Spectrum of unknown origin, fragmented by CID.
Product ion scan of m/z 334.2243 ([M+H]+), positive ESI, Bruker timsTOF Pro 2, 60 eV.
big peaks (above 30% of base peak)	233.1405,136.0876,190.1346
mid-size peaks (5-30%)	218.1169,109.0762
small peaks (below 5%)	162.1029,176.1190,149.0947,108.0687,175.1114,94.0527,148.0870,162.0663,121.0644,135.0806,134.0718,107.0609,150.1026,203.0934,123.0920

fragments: 233.1405 C12H17N4O+; 190.1346 C11H16N3+; 136.0876 C7H10N3+
formula: C17H27N5O2
smiles: CCc1cc(N2CCC(NC(=O)N3CCCC3CO)CC2)ncn1
